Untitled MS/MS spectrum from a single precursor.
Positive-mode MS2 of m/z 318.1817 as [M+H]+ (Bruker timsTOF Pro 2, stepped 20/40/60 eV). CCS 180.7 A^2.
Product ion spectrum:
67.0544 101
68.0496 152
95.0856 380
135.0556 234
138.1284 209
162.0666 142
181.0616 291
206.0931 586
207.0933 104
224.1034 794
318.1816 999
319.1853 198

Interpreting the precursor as [M+H]+ gives M = 318.1817 - 1.0073, i.e. 317.1744 Da.
10 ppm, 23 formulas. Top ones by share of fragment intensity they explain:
C10H23N9OS -0.6 ppm, 61%
C17H23N3O3 +1.5 ppm, 91%
C12H24ClN7O +4.2 ppm, 70%
Formula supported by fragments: C17H23N3O3, +1.5 ppm, RDBE 8.
Breaking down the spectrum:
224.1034 C10H14N3O3+, loss of C7H10
206.0931 C10H12N3O2+, loss of C7H12O
162.0666 C8H8N3O+, loss of C9H16O2
138.1284 C9H16N+, loss of C8H8N2O3
135.0556 C7H7N2O+, loss of C10H17NO2
95.0856 C7H11+, loss of C10H13N3O3
68.0496 C4H6N+, loss of C13H18N2O3
67.0544 C5H7+, loss of C12H17N3O3
Fragment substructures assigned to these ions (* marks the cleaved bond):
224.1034 *OCCN(*)C(=O)c1cc(=O)[nH]c(C2CC2)n1
135.0556 *c1cc(=O)[nH]c(C2CC2)n1
95.0856 *CC1(*)CCCCC1
67.0544 *CCCCC*
Identified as 2-cyclopropyl-6-{1-oxa-4-azaspiro[5.5]undecane-4-carbonyl}-3,4-dihydropyrimidin-4-one (C17H23N3O3); SMILES: O=C(c1cc(=O)[nH]c(C2CC2)n1)N1CCOC2(CCCCC2)C1
